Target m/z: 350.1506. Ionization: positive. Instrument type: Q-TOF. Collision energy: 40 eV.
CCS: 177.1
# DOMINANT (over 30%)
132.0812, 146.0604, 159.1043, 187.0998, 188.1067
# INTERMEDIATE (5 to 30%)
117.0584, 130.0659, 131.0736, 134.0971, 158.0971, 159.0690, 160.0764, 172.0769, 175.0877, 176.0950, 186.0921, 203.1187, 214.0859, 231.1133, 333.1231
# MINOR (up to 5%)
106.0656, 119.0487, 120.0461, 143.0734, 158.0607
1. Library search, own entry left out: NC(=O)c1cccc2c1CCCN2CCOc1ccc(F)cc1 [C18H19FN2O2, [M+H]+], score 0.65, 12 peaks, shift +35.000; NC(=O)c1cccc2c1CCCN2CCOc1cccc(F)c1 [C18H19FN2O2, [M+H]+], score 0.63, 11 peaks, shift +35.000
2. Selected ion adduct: [M+H]+
3. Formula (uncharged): C20H19N3O3
4. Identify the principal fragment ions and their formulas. 188.1067 C12H14NO+, 187.0998 C12H13NO+, 186.0921 C12H12NO+, 160.0764 C10H10NO+, 159.1043 C11H13N+, 158.0971 C11H12N+, 146.0604 C9H8NO+, 132.0812 C9H10N+
5. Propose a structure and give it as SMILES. CC(Oc1ccccc1C#N)C(=O)N1CCCc2c(C(N)=O)cccc21
6. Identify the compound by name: 1-[2-(2-cyanophenoxy)propanoyl]-1,2,3,4-tetrahydroquinoline-5-carboxamide
